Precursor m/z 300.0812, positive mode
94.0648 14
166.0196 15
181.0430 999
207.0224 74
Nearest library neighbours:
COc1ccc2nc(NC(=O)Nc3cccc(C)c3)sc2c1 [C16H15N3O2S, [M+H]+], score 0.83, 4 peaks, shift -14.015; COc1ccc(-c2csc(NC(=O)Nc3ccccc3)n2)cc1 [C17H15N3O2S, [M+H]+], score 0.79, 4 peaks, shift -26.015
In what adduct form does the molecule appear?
[M+H]+
Exact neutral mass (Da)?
299.0728
Write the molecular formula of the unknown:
C15H13N3O2S
Elemental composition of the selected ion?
C15H14N3O2S+
In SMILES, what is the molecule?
COc1ccc2nc(NC(=O)Nc3ccccc3)sc2c1
Can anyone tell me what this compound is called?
Frentizole
Instrument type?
Orbitrap ID-X
Which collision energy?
30% (normalized)
